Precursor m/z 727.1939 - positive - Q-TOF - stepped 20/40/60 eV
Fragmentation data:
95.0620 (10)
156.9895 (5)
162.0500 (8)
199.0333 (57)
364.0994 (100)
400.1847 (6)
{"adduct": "[2M+H]+", "formula": "C16H18ClN5OS", "fragments": "364.0994 C16H19ClN5OS+", "smiles": "CC(C)Sc1cccc(Cl)c1CNc1nnc(-c2cnn(C)c2)o1", "name": "N-{[2-chloro-6-(propan-2-ylsulfanyl)phenyl]methyl}-5-(1-methyl-1H-pyrazol-4-yl)-1,3,4-oxadiazol-2-amine"}
